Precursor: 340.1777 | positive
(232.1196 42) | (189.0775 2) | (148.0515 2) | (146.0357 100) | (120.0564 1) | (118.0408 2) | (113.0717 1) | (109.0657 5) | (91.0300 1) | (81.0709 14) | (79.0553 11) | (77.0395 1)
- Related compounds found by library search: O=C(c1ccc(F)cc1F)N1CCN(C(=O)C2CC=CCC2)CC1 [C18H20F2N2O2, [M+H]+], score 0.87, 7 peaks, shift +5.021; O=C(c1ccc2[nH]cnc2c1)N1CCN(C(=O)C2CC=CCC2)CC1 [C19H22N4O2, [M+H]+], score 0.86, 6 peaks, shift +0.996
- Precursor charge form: [M+H]+
- Which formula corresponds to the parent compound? C18H21N5O2
- Which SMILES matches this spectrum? O=C(c1cnc2cccnn12)N1CCN(C(=O)C2CC23CCC3)CC1
- Instrument: Bruker timsTOF Pro 2
- CE: 40 eV
- CCS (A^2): 184.6
